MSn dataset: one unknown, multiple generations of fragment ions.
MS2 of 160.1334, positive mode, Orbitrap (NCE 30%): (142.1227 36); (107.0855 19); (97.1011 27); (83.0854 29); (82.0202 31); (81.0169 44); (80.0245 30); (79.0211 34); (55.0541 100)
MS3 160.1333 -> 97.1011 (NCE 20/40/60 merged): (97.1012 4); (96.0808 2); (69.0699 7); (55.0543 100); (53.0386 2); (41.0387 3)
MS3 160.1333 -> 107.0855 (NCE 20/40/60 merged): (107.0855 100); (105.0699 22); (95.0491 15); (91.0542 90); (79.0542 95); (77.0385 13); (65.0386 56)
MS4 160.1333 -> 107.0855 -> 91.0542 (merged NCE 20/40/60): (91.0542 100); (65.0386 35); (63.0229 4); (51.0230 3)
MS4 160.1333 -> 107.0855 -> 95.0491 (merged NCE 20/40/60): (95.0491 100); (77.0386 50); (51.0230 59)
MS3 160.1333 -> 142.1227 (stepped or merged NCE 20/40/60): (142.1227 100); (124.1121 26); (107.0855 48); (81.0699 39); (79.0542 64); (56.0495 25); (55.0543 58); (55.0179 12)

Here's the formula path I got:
C8H18NO2+ -(CH5NO2)-> C7H13+
C8H18NO2+ -(H7NO2)-> C8H11+ -(CH4)-> C7H7+
C8H18NO2+ -(H2O)-> C8H16NO+
Which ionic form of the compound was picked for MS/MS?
[M+H]+
Molecular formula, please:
C8H17NO2
Classification:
Lipids and lipid-like molecules > Fatty Acyls > Fatty acids and conjugates
Chemical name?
8-Aminooctanoic acid
Structure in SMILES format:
NCCCCCCCC(=O)O
